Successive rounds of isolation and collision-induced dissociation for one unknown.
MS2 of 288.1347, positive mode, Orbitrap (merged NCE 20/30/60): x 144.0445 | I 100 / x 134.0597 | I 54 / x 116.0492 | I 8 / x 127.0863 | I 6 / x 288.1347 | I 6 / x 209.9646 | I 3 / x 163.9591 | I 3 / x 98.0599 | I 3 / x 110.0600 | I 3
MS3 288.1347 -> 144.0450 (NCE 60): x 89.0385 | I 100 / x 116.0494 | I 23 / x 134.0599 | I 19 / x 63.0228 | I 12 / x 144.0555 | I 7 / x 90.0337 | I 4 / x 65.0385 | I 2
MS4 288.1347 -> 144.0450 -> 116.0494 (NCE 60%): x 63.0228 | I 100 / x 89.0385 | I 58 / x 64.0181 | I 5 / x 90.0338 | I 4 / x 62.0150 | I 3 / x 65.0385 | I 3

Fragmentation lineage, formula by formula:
C15H18N3O3+ -(C6H12N2O2)-> C9H6NO+ -(CO)-> C8H6N+
adduct	[M+H]+
formula	C15H17N3O3
smiles	NC(=O)C1(O)CCN(C(=O)c2cccc3cc[nH]c23)CC1
